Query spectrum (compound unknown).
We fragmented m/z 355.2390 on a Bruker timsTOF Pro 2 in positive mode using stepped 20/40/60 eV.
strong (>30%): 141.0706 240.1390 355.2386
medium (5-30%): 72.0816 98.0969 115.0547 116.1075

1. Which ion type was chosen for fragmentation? [M+H]+
2. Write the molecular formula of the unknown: C22H30N2O2
3. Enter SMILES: CC1CN(C(C)(C)CNC(=O)Cc2cccc3ccccc23)CC(C)O1
